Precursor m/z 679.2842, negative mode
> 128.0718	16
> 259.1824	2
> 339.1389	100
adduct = [2M-H]-
neutral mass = 340.1457
formula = C16H24N2O4S
groups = carboxylic acid; sulfonamide; benzene ring; piperidine
smiles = Cc1cccc(C(C)(C)NS(=O)(=O)N2CCC(C(=O)O)CC2)c1
instrument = Bruker timsTOF Pro 2
collision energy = 40 eV
ccs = 247.8
